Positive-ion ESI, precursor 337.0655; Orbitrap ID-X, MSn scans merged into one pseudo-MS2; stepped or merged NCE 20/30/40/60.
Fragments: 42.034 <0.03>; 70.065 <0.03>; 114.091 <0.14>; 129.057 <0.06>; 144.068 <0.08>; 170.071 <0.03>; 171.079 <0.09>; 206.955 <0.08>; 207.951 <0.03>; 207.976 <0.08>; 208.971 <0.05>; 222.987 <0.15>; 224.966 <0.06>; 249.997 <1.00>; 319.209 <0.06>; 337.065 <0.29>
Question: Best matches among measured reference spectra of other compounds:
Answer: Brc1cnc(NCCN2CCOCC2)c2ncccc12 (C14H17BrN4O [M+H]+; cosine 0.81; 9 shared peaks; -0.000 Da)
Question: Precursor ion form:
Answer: [M+H]+
Question: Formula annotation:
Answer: C14H17BrN4O
Question: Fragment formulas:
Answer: 249.997 C10H9BrN3+, 208.971 C8H6BrN2+, 206.955 C8H4BrN2+, 171.079 C10H9N3+, 170.071 C10H8N3+, 114.091 C6H12NO+, 70.065 C4H8N+
Question: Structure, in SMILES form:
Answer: Brc1ccc2nc(NCCN3CCOCC3)ncc2c1
